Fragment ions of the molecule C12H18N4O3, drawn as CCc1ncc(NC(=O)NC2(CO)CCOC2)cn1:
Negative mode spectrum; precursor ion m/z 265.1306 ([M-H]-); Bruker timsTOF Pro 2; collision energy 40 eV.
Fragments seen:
strong (>30%): 122.0721 [C6H8N3-] 107.0495
medium (5-30%): 142.0511 [C6H8NO3-]
weak (<5%): 95.0615 [C5H7N2-]
